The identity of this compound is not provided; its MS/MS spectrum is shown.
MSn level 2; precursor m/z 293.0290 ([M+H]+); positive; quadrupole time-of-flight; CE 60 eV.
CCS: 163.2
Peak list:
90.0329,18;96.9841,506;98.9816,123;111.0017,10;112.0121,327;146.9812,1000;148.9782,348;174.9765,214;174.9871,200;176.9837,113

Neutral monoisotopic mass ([M+H]+): 293.0290 - 1.0073 = 292.0217 Da
Elemental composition C14H7ClF2N2O (+0.8 ppm, RDBE 11), picked from 64 formulas within 10 ppm.
Going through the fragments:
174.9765 C7H2ClF2O+, loss of C7H6N2
146.9812 C6H2ClF2+, loss of C8H6N2O
112.0121 C6H2F2+, loss of C8H6ClN2O
What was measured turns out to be c1cc(C#N)ccc1NC(=O)c1cc(F)c(F)cc1Cl, i.e. C14H7ClF2N2O.
